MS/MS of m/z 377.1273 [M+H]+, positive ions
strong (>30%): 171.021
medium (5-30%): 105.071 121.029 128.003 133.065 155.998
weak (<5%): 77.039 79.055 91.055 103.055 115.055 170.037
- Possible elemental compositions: C19H21ClN2O4 (+2.8 ppm), C15H17ClN8O2 (+9.9 ppm), C11H20ClF3N6O3 (-9.9 ppm); 129 CHNOPSFCl formulas within 10 ppm
- what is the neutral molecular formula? C19H21ClN2O4
- Give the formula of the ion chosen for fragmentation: C19H22ClN2O4+
- Which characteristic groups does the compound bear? amide, alcohol, methoxy, secondary amine, benzene ring, aryl chloride
- Proposed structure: COc1cc(CNC2c3ccccc3CC2O)cc(Cl)c1OCC(N)=O
- Which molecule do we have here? 2-[2-chloro-4-({[(1R,2S)-2-hydroxy-2,3-dihydro-1H-inden-1-yl]amino}methyl)-6-methoxyphenoxy]acetamide
- Instrument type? Bruker timsTOF Pro 2
- Energy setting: 60 eV
- Collision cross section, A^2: 184.4
